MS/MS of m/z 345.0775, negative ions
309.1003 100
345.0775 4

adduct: [M+Cl]-
neutral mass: 310.1075
candidate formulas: C11H17F3N4OS (+1.9 ppm), C10H16F2N4O5 (-2.5 ppm), C9H14N10OS (+2.7 ppm), C9H19F4N2O3P (+3.7 ppm), C16H14N4O3 (+4.9 ppm); 22 CHNOPSFCl formulas within 5 ppm
formula: C11H17F3N4OS
neutral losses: ClH (hydrogen chloride) to 309.1003
smiles: CC1(C)CN(CCNc2nc(C(F)(F)F)ns2)CCO1
instrument: Orbitrap ID-X
collision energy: NCE 15
